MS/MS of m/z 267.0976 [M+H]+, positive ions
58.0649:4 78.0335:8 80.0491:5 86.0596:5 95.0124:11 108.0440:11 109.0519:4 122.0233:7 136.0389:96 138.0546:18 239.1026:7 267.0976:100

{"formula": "C12H14N2O5", "smiles": "COc1ccc(C(=O)N2CCOC(C(=O)O)C2)cn1", "instrument": "Orbitrap ID-X", "collision_energy": "stepped or merged NCE 20/45/60"}
